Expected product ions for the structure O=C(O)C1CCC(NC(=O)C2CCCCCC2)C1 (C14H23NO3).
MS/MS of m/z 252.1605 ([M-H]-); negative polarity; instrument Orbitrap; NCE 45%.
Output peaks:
strong (>30%): 128.0711 [C6H10NO2-] 140.1074 [C8H14NO-] 208.1698 [C13H22NO-] 252.1596 [C14H22NO3-]
medium (5-30%): 41.9981 [CNO-] 111.0447 [C6H7O2-]
weak (<5%): 206.1542 [C13H20NO-]
